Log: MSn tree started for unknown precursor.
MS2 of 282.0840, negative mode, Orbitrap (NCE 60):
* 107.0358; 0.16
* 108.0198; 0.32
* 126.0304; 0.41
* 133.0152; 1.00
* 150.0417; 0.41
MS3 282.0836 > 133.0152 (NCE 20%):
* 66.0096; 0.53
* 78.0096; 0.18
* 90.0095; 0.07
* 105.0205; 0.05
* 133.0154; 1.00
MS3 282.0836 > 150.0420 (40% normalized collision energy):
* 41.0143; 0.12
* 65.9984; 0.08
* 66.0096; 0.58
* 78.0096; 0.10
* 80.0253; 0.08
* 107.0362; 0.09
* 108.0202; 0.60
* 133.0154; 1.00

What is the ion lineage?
C10H12N5O5- -(C5H11NO4)-> C5HN4O-
C10H12N5O5- -(C5H8O4)-> C5H4N5O-
Precursor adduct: [M-H]-
Chemical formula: C10H13N5O5
Chemical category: Nucleosides, nucleotides, and analogues / Purine nucleosides
Biosynthetic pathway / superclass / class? Carbohydrates / Nucleosides
Record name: guanosine
SMILES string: Nc1nc(=O)c2ncn(C3OC(CO)C(O)C3O)c2[nH]1
Taxa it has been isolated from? Panax ginseng, Ophiocordyceps sinensis, Homo sapiens, among others
